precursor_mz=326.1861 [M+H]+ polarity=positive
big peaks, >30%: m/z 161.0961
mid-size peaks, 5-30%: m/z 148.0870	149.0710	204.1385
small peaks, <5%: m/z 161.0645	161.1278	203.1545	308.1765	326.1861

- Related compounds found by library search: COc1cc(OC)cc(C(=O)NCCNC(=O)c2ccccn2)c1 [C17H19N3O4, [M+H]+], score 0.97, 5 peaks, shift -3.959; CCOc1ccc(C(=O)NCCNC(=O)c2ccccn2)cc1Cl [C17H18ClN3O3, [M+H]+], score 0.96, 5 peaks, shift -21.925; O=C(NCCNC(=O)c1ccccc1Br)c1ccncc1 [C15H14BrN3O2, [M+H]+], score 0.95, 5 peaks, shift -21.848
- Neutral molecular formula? C19H23N3O2
- Which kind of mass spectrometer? Orbitrap ID-X
- Energy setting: NCE 30%
